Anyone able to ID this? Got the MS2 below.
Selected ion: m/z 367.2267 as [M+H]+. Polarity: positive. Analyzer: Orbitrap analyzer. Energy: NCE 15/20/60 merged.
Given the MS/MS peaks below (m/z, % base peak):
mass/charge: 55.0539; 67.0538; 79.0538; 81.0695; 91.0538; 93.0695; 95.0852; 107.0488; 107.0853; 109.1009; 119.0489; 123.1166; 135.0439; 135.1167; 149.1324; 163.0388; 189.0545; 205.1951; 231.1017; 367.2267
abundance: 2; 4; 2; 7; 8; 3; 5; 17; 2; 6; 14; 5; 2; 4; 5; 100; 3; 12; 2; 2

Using [M+H]+, the arithmetic 367.2267 - 1.0073 gives 366.2194 Da for M.
Accurate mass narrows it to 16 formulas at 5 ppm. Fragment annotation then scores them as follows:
C24H30O3 -0.2 ppm, 100%
C22H32F2S +0.4 ppm, 84%
C17H30N6OS -2.1 ppm, 99%
C21H31FO4 -3.3 ppm, 97%
Tie-break: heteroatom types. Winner C24H30O3 (-0.2 ppm, RDBE 10); runner-up C17H30N6OS needs more element kinds.
Working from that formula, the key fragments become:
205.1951 C15H25+, loss of C9H6O3
163.0388 C9H7O3+, loss of C15H24
119.0489 C8H7O+, loss of C16H24O2
109.1009 C8H13+, loss of C16H18O3
81.0695 C6H9+, loss of C18H22O3
Which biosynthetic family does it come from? Shikimates and Phenylpropanoids > Coumarins > Simple coumarins
Found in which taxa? Ferula loscosii, Ferula communis, Scabiosa comosa and others
Assigned: Umbelliprenin / C24H30O3 / O=c1ccc2ccc(OCC=C(C)CCC=C(C)CCC=C(C)C)cc2o1
